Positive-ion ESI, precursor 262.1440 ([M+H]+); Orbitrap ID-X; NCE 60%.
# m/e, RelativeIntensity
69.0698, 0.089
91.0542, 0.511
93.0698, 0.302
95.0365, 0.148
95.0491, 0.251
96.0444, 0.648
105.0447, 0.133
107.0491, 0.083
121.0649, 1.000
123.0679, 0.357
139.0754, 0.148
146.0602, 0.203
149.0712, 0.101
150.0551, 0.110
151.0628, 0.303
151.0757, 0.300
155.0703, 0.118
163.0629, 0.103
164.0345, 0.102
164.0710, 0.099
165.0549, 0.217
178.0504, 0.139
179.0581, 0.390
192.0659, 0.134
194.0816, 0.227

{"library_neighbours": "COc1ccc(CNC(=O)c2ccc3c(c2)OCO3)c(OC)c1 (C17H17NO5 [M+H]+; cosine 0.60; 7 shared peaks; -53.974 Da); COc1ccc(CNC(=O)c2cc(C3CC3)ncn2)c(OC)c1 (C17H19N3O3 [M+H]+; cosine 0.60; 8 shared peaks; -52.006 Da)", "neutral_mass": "261.1365", "formula": "C15H19NO3", "diagnostic_ions": "91.0542 = benzyl/tropylium", "np_class": "Alkaloids / Pseudoalkaloids", "groups": "lactam; methoxy; benzene ring; prenyl", "smiles": "COc1c(C)c(OCC=C(C)C)cc2c1CNC2=O", "name": "Zinnimidine", "main_family": "Pleosporaceae"}
